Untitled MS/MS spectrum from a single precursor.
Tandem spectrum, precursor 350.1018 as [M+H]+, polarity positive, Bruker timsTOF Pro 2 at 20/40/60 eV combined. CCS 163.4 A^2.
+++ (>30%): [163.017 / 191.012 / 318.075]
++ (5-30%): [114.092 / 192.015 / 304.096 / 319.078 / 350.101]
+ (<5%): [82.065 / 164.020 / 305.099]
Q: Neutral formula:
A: C15H15F4NO4
Q: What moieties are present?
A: carboxylic acid, amide, methoxy, benzene ring, pyrrolidine, trifluoromethyl, aryl fluoride
Q: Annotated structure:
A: COCC1(C(=O)O)CCCN1C(=O)c1ccc(F)cc1C(F)(F)F
